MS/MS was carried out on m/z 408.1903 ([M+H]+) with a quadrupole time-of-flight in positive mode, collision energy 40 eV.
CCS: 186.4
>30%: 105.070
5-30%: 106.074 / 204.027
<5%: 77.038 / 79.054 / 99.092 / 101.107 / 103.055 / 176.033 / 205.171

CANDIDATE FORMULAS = C21H24F3N3O2 (+2.4 ppm), C23H25N3O4 (-3.6 ppm), C11H28F2N7O5P (-6.7 ppm); 109 CHNOPSFCl formulas within 10 ppm
FORMULA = C21H24F3N3O2
SMILES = Cc1ccc(CN2CCCN(C(=O)Cn3cccc(C(F)(F)F)c3=O)CC2)cc1
